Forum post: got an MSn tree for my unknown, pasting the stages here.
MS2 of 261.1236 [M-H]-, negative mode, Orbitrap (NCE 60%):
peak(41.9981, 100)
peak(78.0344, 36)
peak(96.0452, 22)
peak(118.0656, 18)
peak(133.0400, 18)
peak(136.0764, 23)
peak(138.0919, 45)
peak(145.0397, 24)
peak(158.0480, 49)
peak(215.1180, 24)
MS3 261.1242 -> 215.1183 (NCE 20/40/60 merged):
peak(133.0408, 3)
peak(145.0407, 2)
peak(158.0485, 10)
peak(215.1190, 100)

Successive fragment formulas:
C14H17N2O3- -(CH2O2)-> C13H15N2O-
Empirical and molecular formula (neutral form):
C14H18N2O3
Q: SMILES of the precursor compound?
O=C(O)CCC1CCCN(C(=O)c2cccnc2)C1
Q: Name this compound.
3-[1-(pyridine-3-carbonyl)piperidin-3-yl]propanoic acid
